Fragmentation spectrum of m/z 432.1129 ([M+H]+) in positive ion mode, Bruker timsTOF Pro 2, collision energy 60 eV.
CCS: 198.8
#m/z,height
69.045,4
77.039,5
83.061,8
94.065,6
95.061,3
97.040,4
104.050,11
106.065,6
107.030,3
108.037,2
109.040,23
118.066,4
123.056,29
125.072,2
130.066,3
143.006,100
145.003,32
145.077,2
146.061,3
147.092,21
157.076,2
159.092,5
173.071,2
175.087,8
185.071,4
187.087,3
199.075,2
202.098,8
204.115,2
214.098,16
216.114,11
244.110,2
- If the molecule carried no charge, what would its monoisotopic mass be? 431.1048
- Which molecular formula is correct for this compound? C21H19ClFN3O4
- Key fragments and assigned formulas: 147.092 C9H11N2+, 143.006 C7H5ClF+, 109.040 C5H5N2O+
- Is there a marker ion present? 77.039 = phenyl
- Which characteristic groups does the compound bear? ester; amide; benzene ring; pyrazole; aryl fluoride; aryl chloride
- Best-matching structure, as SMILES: c1cccc(-n2c(=O)c(NC(=O)COC(=O)Cc3c(F)cccc3Cl)c(C)n2C)c1
